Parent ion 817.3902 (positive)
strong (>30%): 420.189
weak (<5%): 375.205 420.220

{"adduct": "[2M+Na]+", "formula": "C22H27N3O4", "fragments": "420.189 C22H27N3NaO4+", "rdbe": "11", "instrument": "Bruker timsTOF Pro 2", "collision_energy": "40 eV", "ccs": "285.4"}
